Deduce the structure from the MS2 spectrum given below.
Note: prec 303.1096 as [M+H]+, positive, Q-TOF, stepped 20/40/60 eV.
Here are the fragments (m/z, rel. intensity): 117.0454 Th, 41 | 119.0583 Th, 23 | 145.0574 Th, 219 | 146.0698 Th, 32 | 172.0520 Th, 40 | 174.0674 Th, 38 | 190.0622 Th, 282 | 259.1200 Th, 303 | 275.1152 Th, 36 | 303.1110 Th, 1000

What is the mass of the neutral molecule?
302.1015
Determine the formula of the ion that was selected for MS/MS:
C14H15N4O4+
What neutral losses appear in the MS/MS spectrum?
CO2 (carbon dioxide) to 259.1200
Chemical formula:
C14H14N4O4
Which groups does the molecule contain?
carboxylic acid; amide; benzene ring; morpholine
Which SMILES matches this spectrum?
O=C(O)C1COCCN1C(=O)c1ccc(-n2cncn2)cc1
